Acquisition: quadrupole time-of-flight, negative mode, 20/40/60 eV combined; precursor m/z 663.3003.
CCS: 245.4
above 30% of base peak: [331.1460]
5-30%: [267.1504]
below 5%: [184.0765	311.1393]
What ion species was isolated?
[2M-H]-
Assigned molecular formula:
C18H21FN2O3
Can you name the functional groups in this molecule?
carboxylic acid; amide; benzene ring; indole; pyrrolidine
Translate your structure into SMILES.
Cn1cc(CCC(=O)N2CCC(C(F)C(=O)O)C2)c2ccccc21
